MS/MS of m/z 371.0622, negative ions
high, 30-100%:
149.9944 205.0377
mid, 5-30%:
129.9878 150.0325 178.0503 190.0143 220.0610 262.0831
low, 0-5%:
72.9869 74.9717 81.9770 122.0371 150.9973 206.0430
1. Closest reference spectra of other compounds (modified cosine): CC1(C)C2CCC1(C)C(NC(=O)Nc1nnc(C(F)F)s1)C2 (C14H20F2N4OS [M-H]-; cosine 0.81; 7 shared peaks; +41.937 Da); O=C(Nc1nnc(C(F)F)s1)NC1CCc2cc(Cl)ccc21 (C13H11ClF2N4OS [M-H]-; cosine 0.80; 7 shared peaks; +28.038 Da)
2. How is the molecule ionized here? [M-H]-
3. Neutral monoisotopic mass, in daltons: 372.0704
4. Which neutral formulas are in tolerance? C14H14F2N4O4S (-2.4 ppm), C20H12N4O2S (+3.7 ppm), C13H17Cl2F3N4O (-9.9 ppm); 169 CHNOPSFCl formulas within 10 ppm
5. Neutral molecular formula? C14H14F2N4O4S
6. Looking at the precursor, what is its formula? C14H13F2N4O4S-
7. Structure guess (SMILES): COc1ccc(C(=O)NCC(=O)Nc2nnc(C(F)F)s2)cc1OC
8. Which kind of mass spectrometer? Bruker timsTOF Pro 2
9. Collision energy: 40 eV
10. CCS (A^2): 184.0
